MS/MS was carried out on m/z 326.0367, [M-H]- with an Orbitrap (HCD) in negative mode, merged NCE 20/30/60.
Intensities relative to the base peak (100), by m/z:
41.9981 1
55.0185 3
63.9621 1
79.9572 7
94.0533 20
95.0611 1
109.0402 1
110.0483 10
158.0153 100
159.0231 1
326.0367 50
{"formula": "C13H14ClN3O3S", "smiles": "Cc1n[nH]c(C)c1S(=O)(=O)N1CCOc2ccc(Cl)cc21"}
